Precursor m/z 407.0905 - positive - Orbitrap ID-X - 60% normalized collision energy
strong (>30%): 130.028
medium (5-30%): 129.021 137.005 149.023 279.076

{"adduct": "[M+H]+", "neutral_mass": "406.0833", "formula": "C21H15ClN4O3", "precursor_ion": "C21H16ClN4O3+", "rdbe": "16", "smiles": "c1cc(C(=O)Nc2ccc(OC)cc2C(=O)Nc2ccc(Cl)cn2)ccc1C#N"}
